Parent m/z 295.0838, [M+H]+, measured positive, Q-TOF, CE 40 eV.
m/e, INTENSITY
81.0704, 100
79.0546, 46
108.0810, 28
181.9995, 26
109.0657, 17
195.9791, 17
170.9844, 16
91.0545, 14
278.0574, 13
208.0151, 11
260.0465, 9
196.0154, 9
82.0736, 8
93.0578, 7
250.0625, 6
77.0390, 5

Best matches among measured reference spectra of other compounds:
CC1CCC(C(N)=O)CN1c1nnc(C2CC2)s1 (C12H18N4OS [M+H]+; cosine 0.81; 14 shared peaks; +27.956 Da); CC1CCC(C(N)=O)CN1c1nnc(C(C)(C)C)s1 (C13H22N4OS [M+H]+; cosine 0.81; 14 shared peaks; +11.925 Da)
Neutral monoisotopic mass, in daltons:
294.0762
Candidate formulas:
C10H13F3N4OS (+1.0 ppm), C12H19FO3S2 (+1.9 ppm), C7H14F4N4O2S (-2.8 ppm), C10H16FN2O5P (-5.3 ppm); 49 CHNOPSFCl formulas within 10 ppm
What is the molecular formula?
C10H13F3N4OS
What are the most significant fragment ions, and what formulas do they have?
108.0810 C7H10N+, 81.0704 C6H9+, 79.0546 C6H7+
Please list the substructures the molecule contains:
amide, piperidine, trifluoromethyl
What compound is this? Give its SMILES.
CC1CCC(C(N)=O)CN1c1nnc(C(F)(F)F)s1
